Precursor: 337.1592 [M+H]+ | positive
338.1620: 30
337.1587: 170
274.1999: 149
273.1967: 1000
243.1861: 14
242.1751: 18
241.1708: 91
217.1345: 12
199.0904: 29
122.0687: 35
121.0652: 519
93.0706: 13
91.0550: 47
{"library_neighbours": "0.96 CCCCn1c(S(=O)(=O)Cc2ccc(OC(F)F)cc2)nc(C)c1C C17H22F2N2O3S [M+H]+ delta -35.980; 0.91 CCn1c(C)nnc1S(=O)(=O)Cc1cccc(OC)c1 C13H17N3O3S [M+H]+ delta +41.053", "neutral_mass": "336.1508", "candidate_formulas": "C17H24N2O3S (+3.5 ppm), C15H21FN6S (-3.9 ppm), C12H24F4N2O2S (+7.3 ppm), C19H25ClO3 (+8.0 ppm), C18H25O4P (+8.6 ppm); 48 CHNOPSFCl formulas within 10 ppm", "formula": "C17H24N2O3S", "smiles": "CCCCn1c(S(=O)(=O)Cc2ccccc2OC)nc(C)c1C", "instrument": "Bruker timsTOF Pro 2", "collision_energy": "20 eV", "ccs": "171.8"}
